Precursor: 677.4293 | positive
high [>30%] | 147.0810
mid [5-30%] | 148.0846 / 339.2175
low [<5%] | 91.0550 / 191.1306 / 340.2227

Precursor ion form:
[2M+H]+
Molecular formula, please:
C20H26N4O
Which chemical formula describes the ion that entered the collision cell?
C40H53N8O2+
Do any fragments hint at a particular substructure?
91.0550 = benzyl/tropylium
What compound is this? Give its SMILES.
N1(c2nc(C)cnc2C)CCN(C(=O)c2ccc(C(C)C)cc2)CC1
Any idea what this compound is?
2,5-dimethyl-3-{4-[4-(propan-2-yl)benzoyl]piperazin-1-yl}pyrazine
Which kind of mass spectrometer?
Bruker timsTOF Pro 2
CE:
60 eV
CCS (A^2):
276.3
